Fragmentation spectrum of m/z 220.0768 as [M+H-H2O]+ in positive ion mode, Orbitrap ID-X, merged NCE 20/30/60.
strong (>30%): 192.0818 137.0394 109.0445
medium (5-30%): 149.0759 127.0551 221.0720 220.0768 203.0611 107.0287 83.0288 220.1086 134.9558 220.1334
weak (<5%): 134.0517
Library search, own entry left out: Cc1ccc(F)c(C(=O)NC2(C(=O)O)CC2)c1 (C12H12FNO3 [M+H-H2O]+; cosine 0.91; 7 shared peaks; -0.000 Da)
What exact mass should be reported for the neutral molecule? 237.0801
Candidate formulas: C12H12FNO3 (-0.1 ppm), C9H17Cl2N3 (+0.6 ppm), C7H13ClFN5O (+3.5 ppm); 8 CHNOPSFCl formulas within 5 ppm
Top-ranked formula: C12H12FNO3
Q: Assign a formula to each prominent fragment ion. 192.0818 C11H11FNO+; 137.0394 C8H6FO+; 109.0445 C7H6F+; 107.0287 C7H4F+
Annotated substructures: carboxylic acid; amide; benzene ring; aryl fluoride
Propose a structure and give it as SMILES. N(C(=O)c1cc(C)cc(F)c1)C1(C(=O)O)CC1
